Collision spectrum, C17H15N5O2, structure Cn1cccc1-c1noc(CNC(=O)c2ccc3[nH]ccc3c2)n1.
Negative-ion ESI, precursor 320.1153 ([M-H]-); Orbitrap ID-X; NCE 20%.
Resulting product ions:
abundant (> 30 %): 320.1152 [C17H14N5O2-]. less abundant (5–30 %): 214.0618, 177.0775 [C8H9N4O-], 171.0558 [C10H7N2O-], 159.0557 [C9H7N2O-], 155.0608 [C10H7N2-], 133.0513 [C6H5N4-], 120.0563 [C6H6N3-].
